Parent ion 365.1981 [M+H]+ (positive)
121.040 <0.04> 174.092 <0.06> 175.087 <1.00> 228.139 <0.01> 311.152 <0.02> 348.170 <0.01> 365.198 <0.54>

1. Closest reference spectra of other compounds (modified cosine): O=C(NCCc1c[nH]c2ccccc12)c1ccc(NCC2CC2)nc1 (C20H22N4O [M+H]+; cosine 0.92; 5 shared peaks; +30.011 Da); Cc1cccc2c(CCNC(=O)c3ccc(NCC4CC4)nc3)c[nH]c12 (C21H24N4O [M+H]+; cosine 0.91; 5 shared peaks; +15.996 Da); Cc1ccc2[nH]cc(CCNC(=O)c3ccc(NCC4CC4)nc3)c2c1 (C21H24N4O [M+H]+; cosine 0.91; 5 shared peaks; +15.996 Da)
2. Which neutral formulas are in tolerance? C18H33FO2S2 (+0.6 ppm), C13H26ClFN8O (+1.7 ppm), C21H24N4O2 (+2.5 ppm), C16H25ClN8 (+4.8 ppm); 49 CHNOPSFCl formulas within 10 ppm
3. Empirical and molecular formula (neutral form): C21H24N4O2
4. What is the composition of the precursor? C21H25N4O2+
5. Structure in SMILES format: COc1cccc2[nH]cc(CCNC(=O)c3ccc(NCC4CC4)nc3)c12
6. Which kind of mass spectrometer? Bruker timsTOF Pro 2
7. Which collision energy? 20 eV
8. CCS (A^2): 189.9
